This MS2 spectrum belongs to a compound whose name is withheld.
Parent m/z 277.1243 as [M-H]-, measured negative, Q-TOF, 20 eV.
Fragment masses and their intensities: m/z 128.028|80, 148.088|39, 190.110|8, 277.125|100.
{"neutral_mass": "278.1314", "precursor_ion": "C12H17N6S-", "formula": "C12H18N6S", "rdbe": "7", "groups": "piperidine", "smiles": "CCc1nsc(N2CCCCC2c2n[nH]c(C)n2)n1"}
